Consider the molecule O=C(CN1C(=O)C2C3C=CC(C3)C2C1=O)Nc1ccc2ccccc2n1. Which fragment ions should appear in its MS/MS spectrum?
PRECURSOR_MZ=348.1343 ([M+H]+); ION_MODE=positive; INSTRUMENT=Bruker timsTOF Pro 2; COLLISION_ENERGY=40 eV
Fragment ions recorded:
|m/z|相対強度|帰属|
|-----|-----|-----|
|82.0289|2|C4H4NO+|
|110.0244|58|C5H4NO2+|
|128.0504|14|C9H6N+|
|145.0771|100|C9H9N2+|
|146.0611|5|C9H8NO+|
|157.0770|21|C10H9N2+|
|171.0561|3|C10H7N2O+|
|185.0711|4|C11H9N2O+|
|236.0824|16|C14H10N3O+|
|264.0771|12|C15H10N3O2+|
|282.0883|80|C15H12N3O3+|
CCS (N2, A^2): 181.8
